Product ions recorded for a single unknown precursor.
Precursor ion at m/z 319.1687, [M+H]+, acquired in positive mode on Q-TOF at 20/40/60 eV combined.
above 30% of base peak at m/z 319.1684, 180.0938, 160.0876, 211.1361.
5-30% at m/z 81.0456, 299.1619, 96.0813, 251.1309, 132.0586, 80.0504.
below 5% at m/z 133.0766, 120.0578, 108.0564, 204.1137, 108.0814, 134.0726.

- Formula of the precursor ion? C15H20FN6O+
- Label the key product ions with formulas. 299.1619 C15H19N6O+, 211.1361 C10H16FN4+, 180.0938 C9H11FN3+
- Which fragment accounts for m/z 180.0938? C9H11FN3+
- What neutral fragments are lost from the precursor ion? FH (hydrogen fluoride) to 299.1619
- Formula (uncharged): C15H19FN6O
- Functional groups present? amide, aniline nitrogen, pyrrolidine, pyrazole
- What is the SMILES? CN(CC1CC(F)CN1c1cccnn1)C(=O)Cn1cccn1
- Known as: N-{[(2S,4S)-4-fluoro-1-(pyridazin-3-yl)pyrrolidin-2-yl]methyl}-N-methyl-2-(1H-pyrazol-1-yl)acetamide
